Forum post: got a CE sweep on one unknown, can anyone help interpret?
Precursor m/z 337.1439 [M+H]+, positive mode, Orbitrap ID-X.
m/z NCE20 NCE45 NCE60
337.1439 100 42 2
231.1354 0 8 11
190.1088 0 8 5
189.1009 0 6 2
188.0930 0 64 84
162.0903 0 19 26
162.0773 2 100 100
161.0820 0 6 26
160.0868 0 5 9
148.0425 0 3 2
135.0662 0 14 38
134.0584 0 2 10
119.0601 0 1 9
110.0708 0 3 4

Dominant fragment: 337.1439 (C14H21N6O2S+) at low energy, 162.0773 (C7H8N5+) at high energy.
What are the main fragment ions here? 231.1354 C11H15N6+, 188.0930 C9H10N5+, 162.0773 C7H8N5+, 161.0820 C8H9N4+, 135.0662 C6H7N4+, 134.0584 C6H6N4+. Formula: C14H20N6O2S. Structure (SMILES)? c1cc(N2CC(CN(C)S(=O)(=O)C3CC3)C2)nn2c(C)nnc12. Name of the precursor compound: N-methyl-N-[(1-{3-methyl-[1,2,4]triazolo[4,3-b]pyridazin-6-yl}azetidin-3-yl)methyl]cyclopropanesulfonamide.
